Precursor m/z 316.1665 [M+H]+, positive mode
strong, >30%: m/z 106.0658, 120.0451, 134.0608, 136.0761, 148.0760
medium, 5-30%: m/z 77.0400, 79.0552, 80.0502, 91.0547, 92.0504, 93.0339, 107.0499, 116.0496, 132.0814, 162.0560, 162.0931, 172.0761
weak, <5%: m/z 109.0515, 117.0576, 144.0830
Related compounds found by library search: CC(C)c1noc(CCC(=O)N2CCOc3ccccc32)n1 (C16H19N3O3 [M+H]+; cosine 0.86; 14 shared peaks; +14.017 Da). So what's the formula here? C17H21N3O3. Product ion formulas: 136.0761 C8H10NO+, 134.0608 C8H8NO+, 106.0658 C7H8N+. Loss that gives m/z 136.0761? C9H12N2O2. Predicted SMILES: c12ccccc1OCCN2C(=O)CCc1nc(C(C)(C)C)no1. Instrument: Bruker timsTOF Pro 2. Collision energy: 60 eV. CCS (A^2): 178.2.
